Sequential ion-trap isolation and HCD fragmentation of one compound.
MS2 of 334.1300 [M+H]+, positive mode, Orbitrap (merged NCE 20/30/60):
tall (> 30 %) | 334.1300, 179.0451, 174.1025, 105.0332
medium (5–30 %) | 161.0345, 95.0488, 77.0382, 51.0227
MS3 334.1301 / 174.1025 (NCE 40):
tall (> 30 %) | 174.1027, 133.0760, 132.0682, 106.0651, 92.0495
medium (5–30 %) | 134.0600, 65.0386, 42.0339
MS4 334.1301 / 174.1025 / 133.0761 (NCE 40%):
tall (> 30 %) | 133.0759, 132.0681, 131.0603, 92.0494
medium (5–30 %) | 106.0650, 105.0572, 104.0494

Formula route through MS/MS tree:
C18H16N5O2+, minus C8H4N2O2 gives C10H12N3+, minus C2H3N gives C8H9N2+
Question: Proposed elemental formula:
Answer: C18H15N5O2
Question: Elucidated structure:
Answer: Cc1ccn(-c2cccc(NC(=O)c3cc(-c4ccoc4)n[nH]3)c2)n1
